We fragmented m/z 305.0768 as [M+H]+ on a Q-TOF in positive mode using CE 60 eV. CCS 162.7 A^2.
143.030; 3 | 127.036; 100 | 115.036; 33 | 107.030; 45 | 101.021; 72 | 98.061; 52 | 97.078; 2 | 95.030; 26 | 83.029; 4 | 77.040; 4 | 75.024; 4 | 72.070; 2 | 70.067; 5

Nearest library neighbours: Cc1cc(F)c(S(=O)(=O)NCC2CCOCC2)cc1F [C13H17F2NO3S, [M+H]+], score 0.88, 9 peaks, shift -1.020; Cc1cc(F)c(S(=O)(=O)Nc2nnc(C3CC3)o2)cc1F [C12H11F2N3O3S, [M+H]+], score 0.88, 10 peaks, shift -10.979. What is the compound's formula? C12H14F2N2O3S. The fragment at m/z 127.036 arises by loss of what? C5H10N2O3S. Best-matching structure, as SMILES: Cc1cc(F)c(S(=O)(=O)NC2CC(=O)N(C)C2)cc1F.
